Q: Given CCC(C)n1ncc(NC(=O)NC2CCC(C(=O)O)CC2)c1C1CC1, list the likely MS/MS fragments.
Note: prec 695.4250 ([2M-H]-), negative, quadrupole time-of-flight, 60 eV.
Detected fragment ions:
DOMINANT (over 30%): m/z 142.087 [C7H12NO2-] 168.066 [C8H10NO3-] 347.210 [C18H27N4O3-]
INTERMEDIATE (5 to 30%): m/z 121.064 125.061 [C7H9O2-] 178.135 [C10H16N3-]
Collision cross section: 270.6
